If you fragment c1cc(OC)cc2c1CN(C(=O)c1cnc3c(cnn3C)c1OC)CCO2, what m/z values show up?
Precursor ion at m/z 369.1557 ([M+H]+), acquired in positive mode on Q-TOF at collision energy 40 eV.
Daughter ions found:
**Large (> 30 %)** 190.062 [C9H8N3O2+]
**Medium (5–30 %)** 176.046 [C8H6N3O2+]; 178.087 [C10H12NO2+]; 192.078 [C9H10N3O2+]; 233.104 [C11H13N4O2+]
**Small (≤ 5 %)** 132.056 [C7H6N3+]; 135.081 [C9H11O+]; 162.067 [C8H8N3O+]; 163.076 [C10H11O2+]; 164.082 [C8H10N3O+]; 175.039 [C10H7O3+]; 175.062 [C8H7N4O+]; 201.078 [C10H9N4O+]
